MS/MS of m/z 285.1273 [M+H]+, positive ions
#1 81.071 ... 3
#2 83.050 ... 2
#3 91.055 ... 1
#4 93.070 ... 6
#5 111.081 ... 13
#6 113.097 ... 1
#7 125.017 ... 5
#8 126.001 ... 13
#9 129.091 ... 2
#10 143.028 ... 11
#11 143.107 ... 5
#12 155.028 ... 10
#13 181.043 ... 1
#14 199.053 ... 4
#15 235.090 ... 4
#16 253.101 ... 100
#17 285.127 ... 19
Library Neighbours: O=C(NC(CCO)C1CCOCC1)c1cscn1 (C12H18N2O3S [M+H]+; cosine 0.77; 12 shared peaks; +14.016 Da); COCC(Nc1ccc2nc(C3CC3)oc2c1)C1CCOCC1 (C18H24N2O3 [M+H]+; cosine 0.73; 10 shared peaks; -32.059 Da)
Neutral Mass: 284.1195
Formula: C13H20N2O3S
Precursor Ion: C13H21N2O3S+
Neutral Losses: CH4O (methanol) to 253.101
Smiles: COCC(NC(=O)c1cc(C)sn1)C1CCOCC1
Name: N-[2-methoxy-1-(oxan-4-yl)ethyl]-5-methyl-1,2-thiazole-3-carboxamide
Instrument: Bruker timsTOF Pro 2
Collision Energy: 20 eV
Ccs: 165.6
